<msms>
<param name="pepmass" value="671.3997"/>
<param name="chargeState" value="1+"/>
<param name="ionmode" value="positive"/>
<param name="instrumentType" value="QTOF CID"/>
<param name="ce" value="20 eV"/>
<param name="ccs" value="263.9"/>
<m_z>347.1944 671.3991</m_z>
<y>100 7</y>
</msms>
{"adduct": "[2M+Na]+", "formula": "C17H28N2O4", "fragments": "347.1944 C17H28N2NaO4+"}
